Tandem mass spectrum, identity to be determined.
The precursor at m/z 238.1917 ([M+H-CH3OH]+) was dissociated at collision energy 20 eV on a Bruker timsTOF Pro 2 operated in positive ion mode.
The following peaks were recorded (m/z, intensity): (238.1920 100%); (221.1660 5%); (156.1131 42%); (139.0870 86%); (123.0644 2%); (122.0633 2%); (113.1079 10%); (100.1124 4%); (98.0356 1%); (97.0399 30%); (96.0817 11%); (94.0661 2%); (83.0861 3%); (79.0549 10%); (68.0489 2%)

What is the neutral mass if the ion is [M+H-CH3OH]+? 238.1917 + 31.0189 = 269.2106 Da.
Tolerance 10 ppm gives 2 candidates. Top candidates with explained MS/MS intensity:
C14H27N3O2 +1.2 ppm, 98%
C7H24FN9O +6.9 ppm, 28%
Fragment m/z 221.1660 (C13H21N2O+) is derivable from C14H27N3O2 only; C7H24FN9O lacks the atoms for it.
Fragment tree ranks C14H27N3O2 first (+1.2 ppm, RDBE 3).
Fragment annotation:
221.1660 C13H21N2O+, loss of ammonia (H3N)
156.1131 C7H14N3O+, loss of C6H10
139.0870 C7H11N2O+, loss of C6H13N
113.1079 C6H13N2+, loss of C7H11NO
97.0399 C4H5N2O+, loss of C9H19N
96.0817 C6H10N+, loss of C7H14N2O
79.0549 C6H7+, loss of C7H17N3O
Observed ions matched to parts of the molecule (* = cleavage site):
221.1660 *C(CC)(CC)CNC(=O)N1CC2CCC2(*)C1
156.1131 *NC(=O)N1CC2CCC2(N)C1
139.0870 *C(=O)N1CC2CCC2(N)C1
113.1079 *N1CC2CCC2(N)C1
Top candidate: rac-(1R,5S)-1-amino-N-(2-ethyl-2-methoxybutyl)-3-azabicyclo[3.2.0]heptane-3-carboxamide, C14H27N3O2, SMILES CCC(CC)(CNC(=O)N1CC2CCC2(N)C1)OC
